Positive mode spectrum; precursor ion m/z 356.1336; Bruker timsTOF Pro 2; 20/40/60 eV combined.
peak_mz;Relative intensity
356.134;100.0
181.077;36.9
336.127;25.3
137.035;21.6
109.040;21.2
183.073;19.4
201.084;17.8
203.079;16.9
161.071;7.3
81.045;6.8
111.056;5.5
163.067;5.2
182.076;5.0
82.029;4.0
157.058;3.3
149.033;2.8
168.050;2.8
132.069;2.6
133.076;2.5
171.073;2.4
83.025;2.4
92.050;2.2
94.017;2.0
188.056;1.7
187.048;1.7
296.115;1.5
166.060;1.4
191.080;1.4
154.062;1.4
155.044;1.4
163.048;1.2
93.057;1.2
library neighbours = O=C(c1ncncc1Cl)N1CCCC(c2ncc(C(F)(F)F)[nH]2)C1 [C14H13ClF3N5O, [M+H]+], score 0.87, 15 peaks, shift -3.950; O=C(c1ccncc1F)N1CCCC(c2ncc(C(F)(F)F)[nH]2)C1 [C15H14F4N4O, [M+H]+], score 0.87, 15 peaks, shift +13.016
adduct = [M+H]+
neutral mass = 355.1256
formula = C15H16F3N5O2
fragments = 336.127 C15H16F2N5O2+; 203.079 C9H10F3N2+; 183.073 C9H9F2N2+; 163.067 C9H8FN2+; 161.071 C9H9N2O+; 137.035 C6H5N2O2+; 111.056 C5H7N2O+; 109.040 C5H5N2O+
smiles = N1(C(=O)c2ccc(OC)nn2)CCCC(c2ncc(C(F)(F)F)[nH]2)C1
name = 3-methoxy-6-{3-[5-(trifluoromethyl)-1H-imidazol-2-yl]piperidine-1-carbonyl}pyridazine
